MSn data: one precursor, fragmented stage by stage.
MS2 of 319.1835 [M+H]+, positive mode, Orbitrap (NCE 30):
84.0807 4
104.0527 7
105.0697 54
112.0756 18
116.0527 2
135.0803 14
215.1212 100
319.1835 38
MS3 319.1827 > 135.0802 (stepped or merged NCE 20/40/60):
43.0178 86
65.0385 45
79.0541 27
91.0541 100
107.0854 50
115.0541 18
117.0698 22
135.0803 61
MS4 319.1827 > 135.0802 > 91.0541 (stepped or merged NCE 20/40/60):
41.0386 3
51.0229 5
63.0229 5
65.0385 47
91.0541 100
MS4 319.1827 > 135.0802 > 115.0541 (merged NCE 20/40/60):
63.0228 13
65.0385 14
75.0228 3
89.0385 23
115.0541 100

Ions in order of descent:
C18H27N2OS+ -(C9H16N2S)-> C9H11O+ -(C2H4O)-> C7H7+
C18H27N2OS+ -(C9H16N2S)-> C9H11O+ -(H4O)-> C9H7+
1. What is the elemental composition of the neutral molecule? C18H26N2OS
2. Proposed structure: c1ccccc1C(C)N1CCCC(C(=O)N2CCSCC2)C1
